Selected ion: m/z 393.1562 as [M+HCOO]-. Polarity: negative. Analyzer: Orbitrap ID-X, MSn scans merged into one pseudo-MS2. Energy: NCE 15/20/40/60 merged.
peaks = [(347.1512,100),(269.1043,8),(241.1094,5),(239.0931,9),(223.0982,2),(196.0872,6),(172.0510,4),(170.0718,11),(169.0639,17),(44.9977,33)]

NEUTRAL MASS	348.1586
CANDIDATE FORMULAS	C16H25FO7 (-1.2 ppm), C20H20N4O2 (-1.8 ppm), C13H17FN10O (+2.6 ppm); 31 CHNOPSFCl formulas within 5 ppm
FORMULA	C20H20N4O2
NEUTRAL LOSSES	CH2O2 (formic acid from the adduct) to 347.1512
SMILES	CC(NC(=O)c1ccc(Nc2ncccn2)cc1)C(O)c1ccccc1
